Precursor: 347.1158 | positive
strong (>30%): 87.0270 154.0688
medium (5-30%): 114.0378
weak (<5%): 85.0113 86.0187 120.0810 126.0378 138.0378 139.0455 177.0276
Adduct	[M+H]+
Candidate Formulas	C14H17F3N4OS (+2.9 ppm), C16H24ClO4P (-4.5 ppm), C17H24Cl2O3 (-5.0 ppm); 87 CHNOPSFCl formulas within 10 ppm
Formula	C14H17F3N4OS
Smiles	Cc1nc(C(C)(C)NC(=O)c2cc(C(F)(F)F)n(C)n2)sc1C
Instrument	Bruker timsTOF Pro 2
Collision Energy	60 eV
Ccs	179.9
